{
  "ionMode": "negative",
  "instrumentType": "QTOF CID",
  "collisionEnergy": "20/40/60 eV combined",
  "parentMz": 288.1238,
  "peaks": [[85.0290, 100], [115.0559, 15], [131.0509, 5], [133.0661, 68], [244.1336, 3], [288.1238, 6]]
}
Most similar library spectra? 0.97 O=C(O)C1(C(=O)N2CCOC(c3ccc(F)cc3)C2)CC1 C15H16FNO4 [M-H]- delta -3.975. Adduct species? [M-H]-. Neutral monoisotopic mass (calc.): 289.1314. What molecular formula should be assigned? C16H19NO4. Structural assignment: Cc1ccccc1C1CN(C(=O)C2(C(=O)O)CC2)CCO1.
